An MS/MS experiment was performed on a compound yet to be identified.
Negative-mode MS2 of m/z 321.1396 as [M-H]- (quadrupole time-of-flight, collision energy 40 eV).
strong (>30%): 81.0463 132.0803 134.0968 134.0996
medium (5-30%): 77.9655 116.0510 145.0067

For [M-H]- the neutral molecule weighs 321.1396 + 1.0073 = 322.1469.
Formula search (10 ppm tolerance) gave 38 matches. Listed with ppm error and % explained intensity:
C15H22N4O2S +1.6 ppm, 100%
C12H23FN4O3S -1.9 ppm, 94%
C13H27N2O3PS -3.5 ppm, 94%
C11H18N10S +10.0 ppm, 92%
C15H22N4O2S (+1.6 ppm, RDBE 7) gives the best fit to the product ions.
Assigned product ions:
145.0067 C4H5N2O2S-, loss of C11H16N2
134.0968 C9H12N-, loss of C6H9N3O2S
132.0803 C9H10N-, loss of C6H11N3O2S
116.0510 C8H6N-, loss of C7H15N3O2S
81.0463 C4H5N2-, loss of C11H16N2O2S
77.9655 NO2S-, loss of C15H21N3
The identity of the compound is CCN(CCNS(=O)(=O)c1cnn(C)c1)c1ccccc1C, formula C15H22N4O2S.
